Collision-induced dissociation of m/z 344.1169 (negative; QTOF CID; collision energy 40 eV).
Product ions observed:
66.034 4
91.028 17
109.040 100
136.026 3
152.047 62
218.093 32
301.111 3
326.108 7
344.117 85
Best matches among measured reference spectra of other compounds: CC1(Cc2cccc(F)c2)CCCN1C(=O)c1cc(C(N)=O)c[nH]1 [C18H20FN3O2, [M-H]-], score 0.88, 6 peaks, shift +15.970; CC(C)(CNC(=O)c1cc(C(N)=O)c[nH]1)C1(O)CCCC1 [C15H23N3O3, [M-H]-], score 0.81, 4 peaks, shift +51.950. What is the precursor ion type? [M-H]-. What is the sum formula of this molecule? C18H20ClN3O2. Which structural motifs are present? amide; benzene ring; pyrrolidine; aryl chloride. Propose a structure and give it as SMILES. CC1(Cc2cccc(Cl)c2)CCCN1C(=O)c1ccc(C(N)=O)[nH]1.
